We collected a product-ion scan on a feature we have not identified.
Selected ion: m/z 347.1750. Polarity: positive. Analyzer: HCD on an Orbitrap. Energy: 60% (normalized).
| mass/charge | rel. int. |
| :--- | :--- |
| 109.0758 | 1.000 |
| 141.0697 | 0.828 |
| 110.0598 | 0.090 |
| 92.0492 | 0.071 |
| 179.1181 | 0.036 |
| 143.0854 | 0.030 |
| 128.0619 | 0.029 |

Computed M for [M+H]+: 347.1750 - 1.0073 = 346.1677
Accurate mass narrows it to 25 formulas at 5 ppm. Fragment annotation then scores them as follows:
C22H22N2O2 -1.2 ppm, 100%
C17H23ClN6 +1.3 ppm, 96%
C15H22N8S -3.1 ppm, 94%
C15H19FN8O +3.3 ppm, 100%
C19H23FN2O3 -4.5 ppm, 100%
Candidate C22H22N2O2 preferred (-1.2 ppm, RDBE 13); candidates such as C15H19FN8O achieve the same coverage only with more heteroatom kinds.
Sub-formulas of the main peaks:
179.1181 C10H15N2O+, loss of C12H8O
143.0854 C11H11+, loss of C11H12N2O2
141.0697 C11H9+, loss of C11H14N2O2
109.0758 C6H9N2+, loss of C16H14O2
92.0492 C6H6N+, loss of C16H17NO2
Putative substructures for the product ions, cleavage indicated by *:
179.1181 *Nc1cccc(NC(=O)C(C)C)c1
143.0854 *Cc1cccc2ccccc12
141.0697 *Cc1cccc2ccccc12
109.0758 *Nc1cccc(N*)c1
This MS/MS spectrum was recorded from CC(C)C(=O)Nc1cccc(NC(=O)Cc2cccc3ccccc23)c1, which has the formula C22H22N2O2.
